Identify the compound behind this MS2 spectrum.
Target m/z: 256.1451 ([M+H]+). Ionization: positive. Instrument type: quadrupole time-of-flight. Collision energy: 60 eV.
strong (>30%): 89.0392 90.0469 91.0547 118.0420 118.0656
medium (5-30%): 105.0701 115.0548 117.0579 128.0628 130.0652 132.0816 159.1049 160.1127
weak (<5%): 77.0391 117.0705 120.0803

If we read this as [M+H]+, the neutral should be 256.1451 - 1.0073 = 255.1378 Da.
10 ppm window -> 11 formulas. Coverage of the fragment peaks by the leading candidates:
C12H18FN3O2 -1.9 ppm, 96%
C15H17N3O +2.6 ppm, 100%
C13H22NO2P -3.9 ppm, 96%
C8H14FN9 +8.6 ppm, 92%
Highest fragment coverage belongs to C15H17N3O, which deviates by +2.6 ppm and has RDBE 9.
Observed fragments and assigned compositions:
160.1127 C11H14N+, loss of C4H4N2O
118.0656 C8H8N+, loss of C7H10N2O
91.0547 C7H7+, loss of C8H11N3O; benzyl/tropylium
90.0469 C7H6+, loss of C8H12N3O
89.0392 C7H5+, loss of C8H13N3O
Which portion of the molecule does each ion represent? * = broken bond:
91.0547 *Cc1ccc(*)cc1
90.0469 *Cc1ccc(*)cc1
89.0392 *Cc1ccc(*)cc1
Solution: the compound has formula C15H17N3O and SMILES O=C(c1ccc(Cn2ccnc2)cc1)N1CCCC1.
